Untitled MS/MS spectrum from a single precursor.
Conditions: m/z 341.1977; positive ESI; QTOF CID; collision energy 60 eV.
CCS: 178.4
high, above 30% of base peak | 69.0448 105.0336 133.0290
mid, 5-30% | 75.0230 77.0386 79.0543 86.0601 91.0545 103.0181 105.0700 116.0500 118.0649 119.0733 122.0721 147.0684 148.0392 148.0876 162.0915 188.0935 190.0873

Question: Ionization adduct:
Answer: [M+H]+
Question: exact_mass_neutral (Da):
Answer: 340.1899
Question: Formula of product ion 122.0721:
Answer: C6H8N3+
Question: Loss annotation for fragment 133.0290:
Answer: C11H20N4
Question: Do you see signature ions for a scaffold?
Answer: 105.0336 = benzoyl, 77.0386 = phenyl
Question: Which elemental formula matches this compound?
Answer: C19H24N4O2
Question: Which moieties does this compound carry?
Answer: amide, benzene ring, imidazole
Question: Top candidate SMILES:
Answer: n1ccn(C2CCCC2NC(=O)c2cccc(C(=O)N(C)CC)c2)c1
Question: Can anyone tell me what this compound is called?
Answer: N1-ethyl-N3-[2-(1H-imidazol-1-yl)cyclopentyl]-N1-methylbenzene-1,3-dicarboxamide
